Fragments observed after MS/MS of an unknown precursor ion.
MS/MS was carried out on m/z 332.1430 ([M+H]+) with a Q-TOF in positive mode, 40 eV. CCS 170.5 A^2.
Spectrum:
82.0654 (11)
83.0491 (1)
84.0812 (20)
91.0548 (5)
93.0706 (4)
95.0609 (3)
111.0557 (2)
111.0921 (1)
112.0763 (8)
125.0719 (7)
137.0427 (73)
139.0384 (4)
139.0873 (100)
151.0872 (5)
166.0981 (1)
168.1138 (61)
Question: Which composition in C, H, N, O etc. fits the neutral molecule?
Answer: C17H21N3O2S
Question: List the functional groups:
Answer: amide, thioether, benzene ring, piperidine
Question: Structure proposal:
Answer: O=C(CSc1ccc(C)cc1)N1CCCC(c2nc(C)no2)C1
